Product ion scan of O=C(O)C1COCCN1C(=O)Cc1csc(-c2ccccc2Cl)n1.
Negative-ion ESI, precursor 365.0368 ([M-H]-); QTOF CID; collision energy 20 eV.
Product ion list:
130.0511:999[C5H8NO3-] 184.0438:25 207.9993:502[C10H7ClNS-] 233.9783:249[C11H5ClNOS-] 251.9888:360 321.0467:386[C15H14ClN2O2S-] 365.0365:307[C16H14ClN2O4S-]
CCS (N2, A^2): 187.4
